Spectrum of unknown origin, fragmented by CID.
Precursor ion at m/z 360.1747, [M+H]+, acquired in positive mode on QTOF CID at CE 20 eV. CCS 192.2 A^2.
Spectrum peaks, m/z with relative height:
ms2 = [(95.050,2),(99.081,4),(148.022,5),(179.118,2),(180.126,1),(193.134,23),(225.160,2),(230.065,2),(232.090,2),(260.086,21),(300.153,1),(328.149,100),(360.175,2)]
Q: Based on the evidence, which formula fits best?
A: C19H25N3O2S
Q: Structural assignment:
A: COC(C)(C(=O)N1CCN(Cc2nc3ccccc3s2)CC1)C1CC1
